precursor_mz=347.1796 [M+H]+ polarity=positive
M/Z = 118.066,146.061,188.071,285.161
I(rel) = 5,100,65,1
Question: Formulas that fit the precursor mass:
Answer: C14H29F2O5P (+0.7 ppm), C19H26N2O2S (+2.4 ppm), C16H25ClF2N4 (-3.6 ppm), C16H30N2O2S2 (-7.4 ppm), C15H30Cl2F2N2 (-8.9 ppm); 56 CHNOPSFCl formulas within 10 ppm
Question: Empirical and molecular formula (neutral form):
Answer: C19H26N2O2S
Question: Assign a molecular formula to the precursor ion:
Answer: C19H27N2O2S+
Question: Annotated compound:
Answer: 1-{5-[3-(ethylsulfanyl)azepane-1-carbonyl]-2,3-dihydro-1H-indol-1-yl}ethan-1-one
Question: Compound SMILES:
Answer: CCSC1CCCCN(C(=O)c2ccc3c(c2)CCN3C(C)=O)C1
Question: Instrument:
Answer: Bruker timsTOF Pro 2
Question: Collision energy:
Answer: 40 eV
Question: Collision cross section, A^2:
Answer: 186.4
